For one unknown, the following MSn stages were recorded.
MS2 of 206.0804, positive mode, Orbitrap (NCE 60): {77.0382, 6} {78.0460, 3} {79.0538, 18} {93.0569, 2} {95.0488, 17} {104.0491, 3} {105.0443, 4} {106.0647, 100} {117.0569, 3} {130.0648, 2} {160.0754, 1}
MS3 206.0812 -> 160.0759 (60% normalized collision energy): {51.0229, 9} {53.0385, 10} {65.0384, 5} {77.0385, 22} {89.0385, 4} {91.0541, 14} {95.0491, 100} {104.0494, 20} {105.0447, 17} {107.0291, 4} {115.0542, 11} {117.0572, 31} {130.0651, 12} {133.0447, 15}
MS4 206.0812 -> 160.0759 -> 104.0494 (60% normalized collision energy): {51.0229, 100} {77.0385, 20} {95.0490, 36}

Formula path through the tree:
C11H12NO3+ -(CH2O2)-> C10H10NO+ -(C3H4O)-> C7H6N+
Q: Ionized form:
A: [M+H]+
Q: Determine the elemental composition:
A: C11H11NO3
Q: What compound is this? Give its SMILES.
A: O=C(O)C1CC(=O)N(c2ccccc2)C1
Q: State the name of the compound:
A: 5-oxo-1-phenylpyrrolidine-3-carboxylic acid
